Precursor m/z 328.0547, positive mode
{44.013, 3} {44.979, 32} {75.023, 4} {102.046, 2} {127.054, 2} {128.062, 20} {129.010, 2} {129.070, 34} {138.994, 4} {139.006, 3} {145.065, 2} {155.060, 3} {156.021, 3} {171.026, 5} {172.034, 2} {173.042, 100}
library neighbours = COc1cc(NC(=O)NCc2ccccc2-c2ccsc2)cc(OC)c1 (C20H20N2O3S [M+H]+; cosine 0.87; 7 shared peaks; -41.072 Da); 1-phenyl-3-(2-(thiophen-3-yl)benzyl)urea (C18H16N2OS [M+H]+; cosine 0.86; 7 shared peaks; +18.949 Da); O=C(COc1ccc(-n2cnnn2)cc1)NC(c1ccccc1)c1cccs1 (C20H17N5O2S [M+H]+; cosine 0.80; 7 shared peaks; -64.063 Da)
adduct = [M+H]+
candidate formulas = C10H9F4N3O5 (-1.3 ppm), C10H10ClN7O4 (-2.6 ppm), C18H14ClNOS (-3.2 ppm); 44 CHNOPSFCl formulas within 5 ppm
formula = C18H14ClNOS
fragments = 173.042 C11H9S+; 171.026 C11H7S+; 75.023 C6H3+
smiles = O=C(NCc1ccccc1-c1ccsc1)c1cccc(Cl)c1
instrument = Orbitrap ID-X, MSn scans merged into one pseudo-MS2
collision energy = NCE 15/20/40/60 merged
